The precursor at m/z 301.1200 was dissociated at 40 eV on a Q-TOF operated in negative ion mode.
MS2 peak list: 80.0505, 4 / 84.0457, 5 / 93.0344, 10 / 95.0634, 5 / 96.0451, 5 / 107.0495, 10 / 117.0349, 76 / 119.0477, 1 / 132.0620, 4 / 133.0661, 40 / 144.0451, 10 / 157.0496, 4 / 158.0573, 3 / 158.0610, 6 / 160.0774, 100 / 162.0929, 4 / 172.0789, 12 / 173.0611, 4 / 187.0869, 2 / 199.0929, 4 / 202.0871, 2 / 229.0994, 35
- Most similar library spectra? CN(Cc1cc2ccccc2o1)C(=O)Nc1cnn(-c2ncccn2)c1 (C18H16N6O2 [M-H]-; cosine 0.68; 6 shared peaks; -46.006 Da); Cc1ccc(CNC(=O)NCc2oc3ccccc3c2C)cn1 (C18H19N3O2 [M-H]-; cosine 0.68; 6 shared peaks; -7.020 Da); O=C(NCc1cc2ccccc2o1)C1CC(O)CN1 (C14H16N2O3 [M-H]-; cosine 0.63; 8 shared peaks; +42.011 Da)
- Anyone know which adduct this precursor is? [M-H]-
- Neutral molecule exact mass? 302.1267
- Elemental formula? C16H18N2O4
- Predicted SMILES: CN(Cc1cc2ccccc2o1)C(=O)C1CCC(C(=O)O)N1
